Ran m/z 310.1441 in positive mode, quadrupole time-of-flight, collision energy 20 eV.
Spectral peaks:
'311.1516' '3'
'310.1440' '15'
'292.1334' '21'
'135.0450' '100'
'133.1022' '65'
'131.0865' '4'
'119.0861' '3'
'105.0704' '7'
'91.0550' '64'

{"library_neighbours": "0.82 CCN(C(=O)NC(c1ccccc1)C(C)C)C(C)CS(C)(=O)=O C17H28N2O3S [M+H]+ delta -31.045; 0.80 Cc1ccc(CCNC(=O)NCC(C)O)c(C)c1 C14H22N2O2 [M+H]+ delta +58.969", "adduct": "[M+H]+", "candidate_formulas": "C19H19NO3 (+1.1 ppm), C17H21F2NS (+1.8 ppm), C16H20FNO4 (-2.6 ppm), C9H20FN7O2S (-4.8 ppm); 32 CHNOPSFCl formulas within 10 ppm", "formula": "C19H19NO3", "precursor_ion": "C19H20NO3+", "name": "3-{[2-(1-phenylcyclopropyl)acetamido]methyl}benzoic acid", "smiles": "c1(C(=O)O)cccc(CNC(=O)CC2(c3ccccc3)CC2)c1"}
